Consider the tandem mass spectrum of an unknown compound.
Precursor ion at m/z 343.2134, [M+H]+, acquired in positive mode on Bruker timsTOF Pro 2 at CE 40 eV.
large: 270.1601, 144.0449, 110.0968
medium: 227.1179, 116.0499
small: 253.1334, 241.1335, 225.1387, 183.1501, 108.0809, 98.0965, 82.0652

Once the [M+H]+ adduct is accounted for, M = 343.2134 - 1.0073 = 342.2061 Da.
For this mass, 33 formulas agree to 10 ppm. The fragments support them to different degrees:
C19H26N4O2 +1.6 ppm, 100%
C14H24F2N8 -9.0 ppm, 73%
C15H22N10 +9.4 ppm, 100%
Candidates C19H26N4O2 and C15H22N10 explain the spectrum equally; C19H26N4O2 is correct (+1.6 ppm, RDBE 9).
Which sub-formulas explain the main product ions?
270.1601 C16H20N3O+, loss of C3H7NO
253.1334 C16H17N2O+, loss of C3H10N2O
227.1179 C14H15N2O+, loss of C5H12N2O
225.1387 C15H17N2+, loss of C4H10N2O2
144.0449 C9H6NO+, loss of C10H21N3O
116.0499 C8H6N+, loss of C11H21N3O2
110.0968 C7H12N+, loss of C12H15N3O2
The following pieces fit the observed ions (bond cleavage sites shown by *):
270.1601 *CN1CCC(CNC(=O)c2cccc(CC#N)c2)CC1
144.0449 *C(=O)c1cccc(CC#N)c1
116.0499 *c1cccc(CC#N)c1
110.0968 *CC1CCN(C*)CC1
The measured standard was 3-(cyanomethyl)-N-({1-[(dimethylcarbamoyl)methyl]piperidin-4-yl}methyl)benzamide (C19H26N4O2), SMILES CN(C)C(=O)CN1CCC(CNC(=O)c2cccc(CC#N)c2)CC1.
